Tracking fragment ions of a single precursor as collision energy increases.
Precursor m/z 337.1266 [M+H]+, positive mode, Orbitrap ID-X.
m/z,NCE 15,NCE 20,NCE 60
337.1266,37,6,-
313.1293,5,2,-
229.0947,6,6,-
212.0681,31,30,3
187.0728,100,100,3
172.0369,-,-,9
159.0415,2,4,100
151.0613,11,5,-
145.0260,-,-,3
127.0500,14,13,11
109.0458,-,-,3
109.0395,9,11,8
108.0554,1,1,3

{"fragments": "187.0728 C10H10F3+; 151.0613 C6H7N4O+; 109.0395 C5H5N2O+", "formula": "C16H15F3N4O", "smiles": "Cc1cc(-c2nc(C(C)(C)c3cccc(C(F)(F)F)c3)no2)n[nH]1", "name": "5-(5-methyl-1H-pyrazol-3-yl)-3-{2-[3-(trifluoromethyl)phenyl]propan-2-yl}-1,2,4-oxadiazole"}
